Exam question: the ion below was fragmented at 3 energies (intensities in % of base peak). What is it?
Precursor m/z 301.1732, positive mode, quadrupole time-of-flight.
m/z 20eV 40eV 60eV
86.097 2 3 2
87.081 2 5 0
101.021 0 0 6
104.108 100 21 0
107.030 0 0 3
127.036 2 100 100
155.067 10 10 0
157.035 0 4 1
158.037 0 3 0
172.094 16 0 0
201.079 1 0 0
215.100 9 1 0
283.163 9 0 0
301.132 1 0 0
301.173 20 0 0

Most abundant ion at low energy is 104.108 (C5H14NO+); at high energy it is 127.036 (C7H5F2+).
1. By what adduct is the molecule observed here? [M+H]+
2. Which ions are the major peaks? 172.094 C9H12F2N+, 155.067 C9H9F2+, 127.036 C7H5F2+, 104.108 C5H14NO+
3. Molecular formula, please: C15H22F2N2O2
4. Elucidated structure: C(C)(NC(=O)NCC(C)c1ccc(F)c(F)c1)C(C)CO
